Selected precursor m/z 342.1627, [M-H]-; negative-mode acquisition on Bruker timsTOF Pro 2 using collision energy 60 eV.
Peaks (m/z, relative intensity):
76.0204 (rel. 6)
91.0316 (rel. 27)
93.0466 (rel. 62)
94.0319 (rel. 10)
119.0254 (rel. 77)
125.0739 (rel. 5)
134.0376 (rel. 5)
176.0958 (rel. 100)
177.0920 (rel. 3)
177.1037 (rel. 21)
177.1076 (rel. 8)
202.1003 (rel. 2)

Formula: C19H22FN3O2
Smiles: c1nc(NC(=O)C(C)(C)C)ccc1C(=O)NC(C)c1ccc(F)cc1
